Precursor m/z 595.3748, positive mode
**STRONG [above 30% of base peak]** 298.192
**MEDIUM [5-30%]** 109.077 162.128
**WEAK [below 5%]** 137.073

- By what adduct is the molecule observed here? [2M+H]+
- what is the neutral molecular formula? C18H23N3O
- Deduce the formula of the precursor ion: C36H47N6O2+
- Formula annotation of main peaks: 298.192 C18H24N3O+, 162.128 C11H16N+, 109.077 C6H9N2+
- Putative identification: 2-(3,5-dimethyl-1H-pyrazol-4-yl)-1-(2-methyl-4-phenylpyrrolidin-1-yl)ethan-1-one
- What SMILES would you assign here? Cc1n[nH]c(C)c1CC(=O)N1CC(c2ccccc2)CC1C
- Which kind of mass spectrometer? Bruker timsTOF Pro 2
- Which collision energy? stepped 20/40/60 eV
- CCS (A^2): 268.9
